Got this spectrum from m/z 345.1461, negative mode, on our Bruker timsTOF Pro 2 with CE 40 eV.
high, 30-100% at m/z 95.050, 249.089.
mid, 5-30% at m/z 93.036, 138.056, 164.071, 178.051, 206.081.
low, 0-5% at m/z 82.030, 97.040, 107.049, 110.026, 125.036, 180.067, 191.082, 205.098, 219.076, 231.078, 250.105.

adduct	[M-H]-
formula	C18H22N2O5
smiles	Cc1cc(C)c(C(=O)NC2COCC2NC(=O)c2oc(C)cc2C)o1
